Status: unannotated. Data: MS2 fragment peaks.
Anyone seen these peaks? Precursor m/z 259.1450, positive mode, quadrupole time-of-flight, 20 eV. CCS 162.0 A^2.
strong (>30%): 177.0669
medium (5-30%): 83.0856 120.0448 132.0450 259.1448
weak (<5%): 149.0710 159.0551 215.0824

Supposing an [M+H]+ ion, M works out to 259.1450 - 1.0073 = 258.1377 Da.
14 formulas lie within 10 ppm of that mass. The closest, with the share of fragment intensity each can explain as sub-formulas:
C10H21F3N2S -0.1 ppm, 69%
C8H18N8S +0.8 ppm, 70%
C6H20FN6O2P +3.0 ppm, 99%
C15H18N2O2 +3.5 ppm, 100%
Rather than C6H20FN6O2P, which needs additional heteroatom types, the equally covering C15H18N2O2 is selected (+3.5 ppm, RDBE 8).
Fragment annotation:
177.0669 C9H9N2O2+, loss of C6H10
132.0450 C8H6NO+, loss of C7H13NO
120.0448 C7H6NO+, loss of C8H13NO
83.0856 C6H11+, loss of C9H8N2O2
In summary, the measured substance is N#Cc1ccccc1OCC(=O)NC1CCCCC1, of composition C15H18N2O2.
